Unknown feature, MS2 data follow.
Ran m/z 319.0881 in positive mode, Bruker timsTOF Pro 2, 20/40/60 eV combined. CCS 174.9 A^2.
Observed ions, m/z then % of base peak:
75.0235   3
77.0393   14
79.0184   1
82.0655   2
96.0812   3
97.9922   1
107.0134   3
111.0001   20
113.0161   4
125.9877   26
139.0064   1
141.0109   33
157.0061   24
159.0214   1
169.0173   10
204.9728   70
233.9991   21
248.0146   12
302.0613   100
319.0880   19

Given [M+H]+, one obtains M = 319.0881 - 1.0073 = 318.0808 Da.
Accurate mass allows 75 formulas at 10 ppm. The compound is C13H19ClN2O3S (+1.0 ppm, 5 rings plus double bonds).
Annotated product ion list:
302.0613 C13H17ClNO3S+, loss of ammonia (H3N)
233.9991 C8H9ClNO3S+, loss of C5H11N
204.9728 C7H6ClO3S+, loss of C6H14N2
141.0109 C7H6ClO+, loss of C6H14N2O2S
111.0001 C6H4Cl+, loss of C7H16N2O3S
Likely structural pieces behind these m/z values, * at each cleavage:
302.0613 *C1CCN(S(=O)(=O)c2ccc(OC)c(Cl)c2)C(C)C1
233.9991 *CN(*)S(=O)(=O)c1ccc(OC)c(Cl)c1
204.9728 *S(=O)(=O)c1ccc(OC)c(Cl)c1
141.0109 *c1ccc(OC)c(Cl)c1
Best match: CC1CC(N)CCN1S(=O)(=O)c1ccc(OC)c(Cl)c1 [C13H19ClN2O3S]
